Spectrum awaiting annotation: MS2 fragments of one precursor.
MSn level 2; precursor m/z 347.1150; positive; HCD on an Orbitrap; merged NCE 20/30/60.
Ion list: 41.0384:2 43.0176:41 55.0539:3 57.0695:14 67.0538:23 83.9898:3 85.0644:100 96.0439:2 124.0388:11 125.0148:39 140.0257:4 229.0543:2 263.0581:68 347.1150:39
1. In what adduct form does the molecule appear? [M+H]+
2. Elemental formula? C18H19ClN2O3
3. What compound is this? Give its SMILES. O=C(NCc1ccc(Cl)cc1)c1ccc(OCC2CCCO2)nc1
